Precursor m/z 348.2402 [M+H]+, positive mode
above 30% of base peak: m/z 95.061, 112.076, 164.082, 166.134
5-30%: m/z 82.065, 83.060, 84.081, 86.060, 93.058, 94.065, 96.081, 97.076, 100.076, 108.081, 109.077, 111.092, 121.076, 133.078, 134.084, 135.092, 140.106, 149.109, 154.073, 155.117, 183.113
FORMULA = C18H29N5O2
DIAGNOSTIC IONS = 100.076 = methylene-morpholinium; 84.081 = tetrahydropyridinium (piperidine type)
SMILES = Cn1cncc1C1CCN(C(=O)NCC2(N3CCOCC3)CC2)CC1
INSTRUMENT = Bruker timsTOF Pro 2
COLLISION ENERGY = 60 eV
CCS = 175.9
